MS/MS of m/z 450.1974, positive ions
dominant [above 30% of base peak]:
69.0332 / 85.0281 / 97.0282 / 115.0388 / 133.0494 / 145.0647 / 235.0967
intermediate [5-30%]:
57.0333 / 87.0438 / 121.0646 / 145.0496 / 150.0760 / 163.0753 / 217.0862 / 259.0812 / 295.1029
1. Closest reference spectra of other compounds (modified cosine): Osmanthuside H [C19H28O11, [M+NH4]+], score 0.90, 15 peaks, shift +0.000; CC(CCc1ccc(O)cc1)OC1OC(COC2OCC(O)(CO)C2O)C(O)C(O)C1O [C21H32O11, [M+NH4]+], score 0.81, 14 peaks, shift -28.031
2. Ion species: [M+NH4]+
3. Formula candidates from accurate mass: C19H19F3N8O (+0.4 ppm), C19H28O11 (+1.0 ppm), C14H30Cl2N6O5 (-4.4 ppm); 101 CHNOPSFCl formulas within 5 ppm
4. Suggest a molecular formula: C19H28O11
5. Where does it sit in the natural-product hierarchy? Shikimates and Phenylpropanoids / Phenylethanoids (C6-C2)
6. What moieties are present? phenol, alcohol, glycoside, benzene ring
7. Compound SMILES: OCC1OC(OCCc2ccc(O)cc2)C(OC2OCC(O)(CO)C2O)C(O)C1O
8. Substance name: Darendoside A
9. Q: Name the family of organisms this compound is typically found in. Lamiaceae
10. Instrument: Orbitrap ID-X
11. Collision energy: stepped or merged NCE 15/20/60
